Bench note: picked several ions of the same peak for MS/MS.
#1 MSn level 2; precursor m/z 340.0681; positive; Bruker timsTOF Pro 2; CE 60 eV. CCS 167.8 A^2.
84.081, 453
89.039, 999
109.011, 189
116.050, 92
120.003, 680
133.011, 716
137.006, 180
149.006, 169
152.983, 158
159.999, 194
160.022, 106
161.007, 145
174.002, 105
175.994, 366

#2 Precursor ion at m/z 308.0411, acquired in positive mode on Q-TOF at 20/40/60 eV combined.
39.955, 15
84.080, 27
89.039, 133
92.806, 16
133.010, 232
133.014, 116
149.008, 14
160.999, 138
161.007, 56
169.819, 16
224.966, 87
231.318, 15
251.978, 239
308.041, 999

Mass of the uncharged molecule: 339.0608 from 340.0681 as [M+H]+; 339.0600 from 308.0411 as [M+H-CH3OH]+.
FORMULA	C15H17NO4S2
FRAGMENTS	from the [M+H]+ precursor, 175.994 C9H4O2S+, 159.999 C9H4OS+, 149.006 C8H5OS+, 133.011 C8H5S+, 84.081 C5H10N+
SMILES	COC(=O)c1sc2ccccc2c1S(=O)(=O)N1CCCCC1
